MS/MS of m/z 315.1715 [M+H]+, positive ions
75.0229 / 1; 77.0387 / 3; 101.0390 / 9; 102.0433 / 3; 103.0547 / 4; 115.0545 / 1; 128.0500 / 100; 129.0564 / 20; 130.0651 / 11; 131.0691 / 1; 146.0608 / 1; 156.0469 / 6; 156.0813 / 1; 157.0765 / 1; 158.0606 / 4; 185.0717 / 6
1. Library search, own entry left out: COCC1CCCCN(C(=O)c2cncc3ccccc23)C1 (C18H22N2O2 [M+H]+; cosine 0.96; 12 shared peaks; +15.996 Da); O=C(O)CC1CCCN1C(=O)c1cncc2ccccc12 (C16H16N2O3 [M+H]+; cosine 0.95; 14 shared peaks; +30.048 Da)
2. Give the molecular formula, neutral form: C18H22N2O3
3. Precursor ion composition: C18H23N2O3+
4. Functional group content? amide, methoxy, benzene ring, pyridine, morpholine
5. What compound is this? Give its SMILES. COCC1CN(C(=O)c2cncc3ccccc23)CC(C)(C)O1
6. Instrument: Bruker timsTOF Pro 2
7. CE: 60 eV
8. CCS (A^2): 178.5
